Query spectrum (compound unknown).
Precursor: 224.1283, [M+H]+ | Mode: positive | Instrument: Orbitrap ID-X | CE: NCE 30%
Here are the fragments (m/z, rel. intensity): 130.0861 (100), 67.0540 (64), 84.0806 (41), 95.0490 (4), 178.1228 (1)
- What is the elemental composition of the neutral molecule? C12H17NO3
- Which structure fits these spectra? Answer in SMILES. O=C(O)C1CCCCN1C(=O)C1CC=CC1
